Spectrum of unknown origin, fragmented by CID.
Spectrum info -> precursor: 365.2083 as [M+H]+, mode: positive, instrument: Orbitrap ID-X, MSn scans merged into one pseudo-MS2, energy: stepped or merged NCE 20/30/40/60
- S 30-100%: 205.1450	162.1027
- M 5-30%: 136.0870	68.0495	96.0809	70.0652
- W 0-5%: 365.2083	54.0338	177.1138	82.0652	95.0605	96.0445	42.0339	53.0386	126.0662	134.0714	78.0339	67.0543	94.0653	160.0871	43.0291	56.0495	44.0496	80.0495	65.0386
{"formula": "C20H24N6O", "smiles": "c1ccc(-c2noc(CCN3CCCC(c4n[nH]c(C5CC5)n4)C3)n2)cc1"}
